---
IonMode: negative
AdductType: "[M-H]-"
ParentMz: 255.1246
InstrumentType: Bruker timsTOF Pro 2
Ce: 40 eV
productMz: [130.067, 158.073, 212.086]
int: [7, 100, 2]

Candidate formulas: C14H24S2 (-0.3 ppm), C14H16N4O (-2.1 ppm), C11H22F2O2S (+4.0 ppm); 14 CHNOPSFCl formulas within 10 ppm. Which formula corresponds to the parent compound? C14H16N4O. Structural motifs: amide, secondary amine, benzene ring, pyrrolidine, pyrazole. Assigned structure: O=C(Nc1cccc(-c2cc[nH]n2)c1)C1CCNC1. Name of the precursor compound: N-[3-(1H-pyrazol-3-yl)phenyl]pyrrolidine-3-carboxamide.
